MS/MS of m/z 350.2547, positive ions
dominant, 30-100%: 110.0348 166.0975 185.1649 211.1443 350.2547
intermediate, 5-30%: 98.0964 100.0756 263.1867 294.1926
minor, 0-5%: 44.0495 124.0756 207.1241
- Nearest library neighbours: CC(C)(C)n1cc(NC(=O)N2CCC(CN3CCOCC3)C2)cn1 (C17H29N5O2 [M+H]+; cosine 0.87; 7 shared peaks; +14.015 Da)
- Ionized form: [M+H]+
- What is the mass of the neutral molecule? 349.2478
- what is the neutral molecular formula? C18H31N5O2
- Peak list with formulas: 294.1926 C14H24N5O2+; 263.1867 C14H23N4O+; 211.1443 C11H19N2O2+; 185.1649 C10H21N2O+; 166.0975 C8H12N3O+; 110.0348 C4H4N3O+; 100.0756 C5H10NO+; 98.0964 C6H12N+
- What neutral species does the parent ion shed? C4H8 (butene) to 294.1926, C4H9NO (morpholine) to 263.1867
- Indicative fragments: 100.0756 = methylene-morpholinium
- In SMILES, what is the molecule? CC(C)(C)n1cc(NC(=O)N2CCCC(CN3CCOCC3)C2)cn1
- Instrument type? Orbitrap ID-X
- Collision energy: 30% (normalized)
